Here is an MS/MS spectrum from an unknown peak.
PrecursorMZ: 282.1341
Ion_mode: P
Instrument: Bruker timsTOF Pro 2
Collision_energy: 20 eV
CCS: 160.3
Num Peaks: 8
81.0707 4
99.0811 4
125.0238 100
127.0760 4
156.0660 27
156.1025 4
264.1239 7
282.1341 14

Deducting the [M+H]+ adduct from the precursor gives 282.1341 - 1.0073 = 281.1268 Da.
Within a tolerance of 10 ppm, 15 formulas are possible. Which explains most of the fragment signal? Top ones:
C14H19NO5 +1.8 ppm, 97%
C11H20FNO6 -2.3 ppm, 9%
C12H21F2NO2S +2.6 ppm, 97%
C9H20ClN5O3 +4.8 ppm, 13%
C8H20N5O4P +5.5 ppm, 26%
Equal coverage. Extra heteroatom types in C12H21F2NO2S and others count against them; C14H19NO5 stands (+1.8 ppm, RDBE 6).
With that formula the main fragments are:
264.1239 C14H18NO4+, loss of water (H2O)
156.1025 C8H14NO2+, loss of C6H6O3
156.0660 C7H10NO3+, loss of C7H10O2
127.0760 C7H11O2+, loss of C7H9NO3
125.0238 C6H5O3+, loss of C8H15NO2
99.0811 C6H11O+, loss of C8H9NO4
81.0707 C6H9+, loss of C8H11NO5
Record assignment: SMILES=CCC1OCCC1C(=O)N(C)Cc1ccc(C(=O)O)o1; formula=C14H19NO5
Other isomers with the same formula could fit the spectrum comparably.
